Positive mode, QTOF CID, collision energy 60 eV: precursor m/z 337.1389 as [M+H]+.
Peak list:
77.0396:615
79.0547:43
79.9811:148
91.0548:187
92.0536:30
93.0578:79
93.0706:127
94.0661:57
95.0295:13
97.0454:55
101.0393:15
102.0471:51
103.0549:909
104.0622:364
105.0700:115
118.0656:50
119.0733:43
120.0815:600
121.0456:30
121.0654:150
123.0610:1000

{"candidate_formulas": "C10H21FN8S2 (+0.5 ppm), C11H21ClN6O4 (+1.0 ppm), C17H21FN2O2S (+2.5 ppm); 65 CHNOPSFCl formulas within 10 ppm", "formula": "C17H21FN2O2S", "fragments": "123.0610 C8H8F+, 119.0733 C8H9N+, 118.0656 C8H8N+, 105.0700 C8H9+, 104.0622 C8H8+, 97.0454 C6H6F+, 79.9811 H2NO2S+, 79.0547 C6H7+", "groups": "tertiary amine; sulfonamide; benzene ring; aryl fluoride", "smiles": "Cc1ccc(F)cc1CN(C)C(C)c1ccc(S(N)(=O)=O)cc1"}
